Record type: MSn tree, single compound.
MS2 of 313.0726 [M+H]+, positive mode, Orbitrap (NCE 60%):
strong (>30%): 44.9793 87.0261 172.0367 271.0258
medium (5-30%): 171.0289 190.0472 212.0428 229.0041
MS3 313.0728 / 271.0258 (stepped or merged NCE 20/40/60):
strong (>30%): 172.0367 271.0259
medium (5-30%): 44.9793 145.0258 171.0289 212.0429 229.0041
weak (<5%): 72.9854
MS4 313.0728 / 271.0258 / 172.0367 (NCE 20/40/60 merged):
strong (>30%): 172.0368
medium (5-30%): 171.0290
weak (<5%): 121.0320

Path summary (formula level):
C13H12F3N4S+, minus C3H6 gives C10H6F3N4S+
Formula	C13H11F3N4S
Smiles	CCCc1nn2c(-c3cccc(C(F)(F)F)c3)nnc2s1
